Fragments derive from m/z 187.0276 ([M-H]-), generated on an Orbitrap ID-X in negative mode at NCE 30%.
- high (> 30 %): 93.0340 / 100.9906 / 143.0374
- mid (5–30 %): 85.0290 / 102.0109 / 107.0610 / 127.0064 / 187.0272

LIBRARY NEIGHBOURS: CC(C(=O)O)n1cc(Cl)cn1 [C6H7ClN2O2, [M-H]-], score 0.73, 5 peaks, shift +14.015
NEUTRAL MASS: 188.0353
FORMULA: C7H9ClN2O2
PRECURSOR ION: C7H8ClN2O2-
FRAGMENTS: 143.0374 C6H8ClN2-, 127.0064 C5H4ClN2-, 100.9906 C3H2ClN2-
NEUTRAL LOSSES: CO2 (carbon dioxide) to 143.0374
RDBE: 4
GROUPS: carboxylic acid, pyrazole, aryl chloride
SMILES: CC(C)(C(=O)O)n1cc(Cl)cn1
